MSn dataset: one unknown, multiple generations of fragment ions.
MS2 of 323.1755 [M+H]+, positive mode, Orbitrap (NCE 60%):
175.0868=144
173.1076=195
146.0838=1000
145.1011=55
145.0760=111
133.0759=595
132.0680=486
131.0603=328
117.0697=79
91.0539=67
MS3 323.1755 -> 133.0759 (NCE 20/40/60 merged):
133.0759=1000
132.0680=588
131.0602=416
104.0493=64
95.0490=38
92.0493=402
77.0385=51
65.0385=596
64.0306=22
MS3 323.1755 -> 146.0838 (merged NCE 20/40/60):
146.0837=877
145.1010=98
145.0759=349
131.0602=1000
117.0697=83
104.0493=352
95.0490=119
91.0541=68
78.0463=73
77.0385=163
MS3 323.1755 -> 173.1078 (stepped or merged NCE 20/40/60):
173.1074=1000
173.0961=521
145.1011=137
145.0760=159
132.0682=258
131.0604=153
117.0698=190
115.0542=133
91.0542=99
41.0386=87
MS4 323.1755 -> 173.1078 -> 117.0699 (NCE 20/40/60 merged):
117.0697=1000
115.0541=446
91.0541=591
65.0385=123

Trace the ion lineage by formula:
C20H23N2O2+ -(C12H14O2)-> C8H9N2+
C20H23N2O2+ -(C11H13O2)-> C9H10N2+
C20H23N2O2+ -(C9H10O2)-> C11H13N2+ -(C2H4N2)-> C9H9+
What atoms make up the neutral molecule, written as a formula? C20H22N2O2
SMILES: c1ccc2c(c1)nc(C)n2CC(O)COc1ccc2c(c1)CCC2
